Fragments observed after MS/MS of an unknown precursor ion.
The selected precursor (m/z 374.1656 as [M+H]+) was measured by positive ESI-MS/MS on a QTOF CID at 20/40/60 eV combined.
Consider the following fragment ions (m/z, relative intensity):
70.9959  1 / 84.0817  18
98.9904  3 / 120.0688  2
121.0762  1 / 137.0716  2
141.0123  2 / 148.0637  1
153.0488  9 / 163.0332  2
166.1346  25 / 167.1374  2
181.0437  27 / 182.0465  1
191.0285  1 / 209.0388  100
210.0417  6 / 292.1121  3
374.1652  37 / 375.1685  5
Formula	C18H23N5O2S
Smiles	Cc1cnn(C2CCCN(C(=O)Cc3csc(N4CCCC4=O)n3)C2)c1
